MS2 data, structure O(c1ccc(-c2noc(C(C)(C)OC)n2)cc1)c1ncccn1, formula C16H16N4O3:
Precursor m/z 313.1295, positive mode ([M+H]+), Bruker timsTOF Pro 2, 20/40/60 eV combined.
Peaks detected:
Masse 73.066 Int. 2, Masse 102.035 Int. 5, Masse 155.061 Int. 34, Masse 170.072 Int. 4, Masse 171.056 Int. 4, Masse 198.067 Int. 34, Masse 214.064 Int. 2, Masse 281.104 Int. 2, Masse 313.131 Int. 100
